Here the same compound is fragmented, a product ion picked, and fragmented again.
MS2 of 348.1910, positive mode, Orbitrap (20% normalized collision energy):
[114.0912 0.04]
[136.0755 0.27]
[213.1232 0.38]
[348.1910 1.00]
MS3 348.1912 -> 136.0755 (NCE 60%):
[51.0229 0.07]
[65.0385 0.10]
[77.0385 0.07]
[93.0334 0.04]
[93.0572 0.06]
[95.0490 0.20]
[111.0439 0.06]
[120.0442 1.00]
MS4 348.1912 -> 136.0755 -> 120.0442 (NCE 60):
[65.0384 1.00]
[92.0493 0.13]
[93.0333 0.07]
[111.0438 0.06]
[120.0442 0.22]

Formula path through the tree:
C18H26N3O4+ -(C10H16N2O3)-> C8H10NO+ -(CH4)-> C7H6NO+
ADDUCT: [M+H]+
FORMULA: C18H25N3O4
SMILES: COc1ccccc1N1CC(C(=O)NCC2CN(C)CCO2)CC1=O
